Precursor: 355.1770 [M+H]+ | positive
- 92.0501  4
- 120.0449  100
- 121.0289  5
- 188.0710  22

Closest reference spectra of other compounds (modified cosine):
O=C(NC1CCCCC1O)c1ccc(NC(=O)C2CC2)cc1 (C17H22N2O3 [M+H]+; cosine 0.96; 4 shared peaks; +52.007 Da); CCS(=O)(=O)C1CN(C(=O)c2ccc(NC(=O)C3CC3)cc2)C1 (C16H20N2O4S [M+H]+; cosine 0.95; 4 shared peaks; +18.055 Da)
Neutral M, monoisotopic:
354.1692
Possible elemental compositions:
C19H22N4O3 (+1.5 ppm), C14H28F2N4S2 (-7.4 ppm), C15H18N10O (+9.1 ppm); 54 CHNOPSFCl formulas within 10 ppm
Based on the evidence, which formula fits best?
C19H22N4O3
Give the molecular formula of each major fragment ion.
188.0710 C11H10NO2+, 120.0449 C7H6NO+, 92.0501 C6H6N+
Which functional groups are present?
amide; benzene ring; piperidine
Structure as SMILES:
Cc1noc(C2CCN(C(=O)c3ccc(NC(=O)C4CC4)cc3)CC2)n1
Instrument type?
Bruker timsTOF Pro 2
CE:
40 eV
Collision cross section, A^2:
196.8
